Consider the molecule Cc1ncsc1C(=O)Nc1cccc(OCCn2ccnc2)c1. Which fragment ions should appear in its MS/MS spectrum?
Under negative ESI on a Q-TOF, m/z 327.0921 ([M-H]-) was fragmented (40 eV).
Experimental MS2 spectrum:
70.9960; 999
98.0062; 583 (C4H4NS-)
134.0260; 211 (C7H4NO2-)
Collision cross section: 179.5
